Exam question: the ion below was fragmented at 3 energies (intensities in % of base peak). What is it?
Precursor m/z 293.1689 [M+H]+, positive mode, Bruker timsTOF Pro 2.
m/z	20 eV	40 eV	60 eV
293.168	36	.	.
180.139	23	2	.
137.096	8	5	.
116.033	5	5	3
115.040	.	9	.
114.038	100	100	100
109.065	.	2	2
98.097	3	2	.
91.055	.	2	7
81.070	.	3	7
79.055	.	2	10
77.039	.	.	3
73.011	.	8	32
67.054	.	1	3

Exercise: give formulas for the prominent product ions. 180.139 C11H18NO+; 114.038 C5H8NS+; 79.055 C6H7+
Anyone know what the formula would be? C16H24N2OS
Give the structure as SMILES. Cc1nc(C)c(C(C)NC2C3CCOC3C23CCC3)s1
